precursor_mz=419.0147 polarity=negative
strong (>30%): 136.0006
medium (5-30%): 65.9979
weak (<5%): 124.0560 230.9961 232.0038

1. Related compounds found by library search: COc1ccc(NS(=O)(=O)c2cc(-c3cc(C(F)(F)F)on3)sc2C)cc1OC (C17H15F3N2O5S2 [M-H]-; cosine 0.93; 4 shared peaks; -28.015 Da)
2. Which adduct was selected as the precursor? [M-H]-
3. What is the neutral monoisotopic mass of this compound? 420.0225
4. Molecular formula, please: C16H12F4N2O3S2
5. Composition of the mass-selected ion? C16H11F4N2O3S2-
6. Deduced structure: Cc1cc(F)ccc1NS(=O)(=O)c1cc(-c2cc(C(F)(F)F)on2)sc1C
7. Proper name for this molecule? N-(4-fluoro-2-methylphenyl)-2-methyl-5-[5-(trifluoromethyl)-1,2-oxazol-3-yl]thiophene-3-sulfonamide
8. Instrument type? Orbitrap ID-X
9. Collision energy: 45% (normalized)
